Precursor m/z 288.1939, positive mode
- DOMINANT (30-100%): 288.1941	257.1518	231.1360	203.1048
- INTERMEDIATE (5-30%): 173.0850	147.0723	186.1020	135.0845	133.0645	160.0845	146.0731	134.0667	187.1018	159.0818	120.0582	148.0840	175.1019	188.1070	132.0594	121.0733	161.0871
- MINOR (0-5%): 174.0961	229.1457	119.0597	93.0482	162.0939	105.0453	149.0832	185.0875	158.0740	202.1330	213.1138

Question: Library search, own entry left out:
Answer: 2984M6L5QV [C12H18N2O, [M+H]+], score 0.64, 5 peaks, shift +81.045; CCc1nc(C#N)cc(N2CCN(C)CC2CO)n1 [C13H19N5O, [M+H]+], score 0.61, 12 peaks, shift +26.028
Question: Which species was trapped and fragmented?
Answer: [M+H]+
Question: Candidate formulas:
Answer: C16H24F3N (+1.9 ppm), C13H25F4NO (-2.1 ppm), C14H21N7 (+2.7 ppm), C8H23F2N7O2 (-5.2 ppm), C18H25NO2 (-6.6 ppm); 9 CHNOPSFCl formulas within 10 ppm
Question: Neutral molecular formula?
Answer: C14H21N7
Question: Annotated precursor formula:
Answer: C14H22N7+
Question: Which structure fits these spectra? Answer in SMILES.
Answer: CN1CCN(c2ncnc3c2nnn3C2CC2)CC1(C)C
Question: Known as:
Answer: 4-{3-cyclopropyl-3H-[1,2,3]triazolo[4,5-d]pyrimidin-7-yl}-1,2,2-trimethylpiperazine
Question: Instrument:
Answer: Bruker timsTOF Pro 2
Question: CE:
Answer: stepped 20/40/60 eV
Question: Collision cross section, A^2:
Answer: 171.9
